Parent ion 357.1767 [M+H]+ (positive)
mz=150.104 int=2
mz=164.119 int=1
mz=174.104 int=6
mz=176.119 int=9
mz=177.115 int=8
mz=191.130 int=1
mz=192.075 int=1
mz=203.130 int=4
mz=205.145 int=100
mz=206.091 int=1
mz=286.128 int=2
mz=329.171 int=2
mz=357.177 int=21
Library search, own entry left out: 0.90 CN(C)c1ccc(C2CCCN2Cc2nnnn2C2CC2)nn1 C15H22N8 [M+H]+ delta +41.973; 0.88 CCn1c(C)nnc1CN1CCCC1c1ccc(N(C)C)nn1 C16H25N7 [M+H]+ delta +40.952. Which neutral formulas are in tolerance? C17H31Cl2FO2 (+2.6 ppm), C14H19F3N8 (+2.7 ppm), C20H30Cl2O (+5.8 ppm), C19H30ClO2P (+6.3 ppm), C21H25FN2S (-7.9 ppm); 57 CHNOPSFCl formulas within 10 ppm. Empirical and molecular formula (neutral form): C14H19F3N8. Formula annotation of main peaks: 205.145 C11H17N4+, 203.130 C11H15N4+, 177.115 C9H13N4+, 176.119 C10H14N3+, 174.104 C10H12N3+. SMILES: n1(CC(F)(F)F)nnnc1CN1CCCC1c1ccc(N(C)C)nn1. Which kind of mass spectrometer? Bruker timsTOF Pro 2. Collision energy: 20 eV. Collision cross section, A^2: 178.0.
